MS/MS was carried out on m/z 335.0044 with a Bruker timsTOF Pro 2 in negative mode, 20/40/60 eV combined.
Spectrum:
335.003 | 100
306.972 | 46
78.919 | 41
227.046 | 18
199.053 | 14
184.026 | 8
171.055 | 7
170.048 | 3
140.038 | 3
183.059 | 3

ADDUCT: [M-H]-
NEUTRAL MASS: 336.0110
PRECURSOR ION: C14H12BrN2O3-
FRAGMENTS: 306.972 C12H8BrN2O3-, 227.046 C12H7N2O3-, 78.919 Br-
NEUTRAL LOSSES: C2H4 (ethylene) to 306.972
DIAGNOSTIC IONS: 78.919 = bromide
FORMULA: C14H13BrN2O3
RDBE: 9
GROUPS: amide, benzene ring, aryl bromide
SMILES: CNC(=O)c1c[nH]cc1-c1cc(Br)c2c(c1)OCCO2
